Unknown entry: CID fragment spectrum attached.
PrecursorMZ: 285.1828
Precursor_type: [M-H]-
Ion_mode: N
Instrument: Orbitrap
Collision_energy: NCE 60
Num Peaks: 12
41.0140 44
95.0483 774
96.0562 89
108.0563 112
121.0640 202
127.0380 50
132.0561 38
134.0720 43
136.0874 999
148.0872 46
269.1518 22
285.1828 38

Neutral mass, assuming [M-H]-: 285.1828 + 1.0073 = 286.1901 Da.
The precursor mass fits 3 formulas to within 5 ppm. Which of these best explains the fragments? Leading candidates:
C15H22N6 -1.8 ppm, 98%
C17H25F3 -2.7 ppm, 1%
C14H26N2O4 +2.9 ppm, 2%
Assigning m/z 136.0874 as C7H10N3- works for C15H22N6; the same peak has no subformula in C14H26N2O4.
Fragment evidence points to C15H22N6; deviation -1.8 ppm, 8 rings plus double bonds.
Peak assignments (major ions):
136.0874 C7H10N3-, loss of C8H11N3
121.0640 C6H7N3-, loss of C9H14N3
108.0563 C5H6N3-, loss of C10H15N3
96.0562 C4H6N3-, loss of C11H15N3
95.0483 C4H5N3-, loss of C11H16N3
Which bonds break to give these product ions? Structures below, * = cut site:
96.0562 *C(*)c1n[nH]c(C)n1
95.0483 *C(*)c1n[nH]c(C)n1
Our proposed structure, Cc1nc(C2CCCN(c3cc(C(C)C)ncn3)C2)n[nH]1, matches the formula C15H22N6.
